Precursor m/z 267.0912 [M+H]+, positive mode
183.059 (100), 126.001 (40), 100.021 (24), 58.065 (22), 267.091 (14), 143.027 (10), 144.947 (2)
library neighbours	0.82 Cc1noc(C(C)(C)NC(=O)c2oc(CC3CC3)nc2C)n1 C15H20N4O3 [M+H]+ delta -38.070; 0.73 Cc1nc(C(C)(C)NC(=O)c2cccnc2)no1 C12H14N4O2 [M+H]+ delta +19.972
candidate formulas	C11H20ClO3P (+0.2 ppm), C11H14N4O2S (+0.7 ppm), C9H16FN2O4P (+2.8 ppm), C6H15ClN8S (+3.9 ppm); 12 CHNOPSFCl formulas within 5 ppm
formula	C11H14N4O2S
smiles	Cc1nc(C(C)(C)NC(=O)c2scnc2C)no1
instrument	Orbitrap ID-X
collision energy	NCE 30%
